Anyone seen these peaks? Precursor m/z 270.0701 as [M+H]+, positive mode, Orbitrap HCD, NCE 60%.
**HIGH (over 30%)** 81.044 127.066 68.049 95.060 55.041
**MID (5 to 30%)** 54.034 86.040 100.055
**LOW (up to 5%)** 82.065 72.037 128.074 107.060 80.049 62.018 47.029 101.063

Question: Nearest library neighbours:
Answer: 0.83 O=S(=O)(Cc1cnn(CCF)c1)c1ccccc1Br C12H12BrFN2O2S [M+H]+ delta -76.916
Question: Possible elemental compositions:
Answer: C10H14ClF2NO3 (-0.8 ppm), C11H12FN3O2S (-2.2 ppm), C5H11F4N3O5 (-2.5 ppm), C13H13ClFNO2 (+3.5 ppm), C12H13FNO3P (+4.1 ppm); 14 CHNOPSFCl formulas within 5 ppm
Question: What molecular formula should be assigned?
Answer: C11H12FN3O2S
Question: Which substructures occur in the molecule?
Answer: sulfone; pyridine; pyrazole
Question: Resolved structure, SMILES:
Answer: O=S(=O)(Cc1cnn(CCF)c1)c1ccccn1
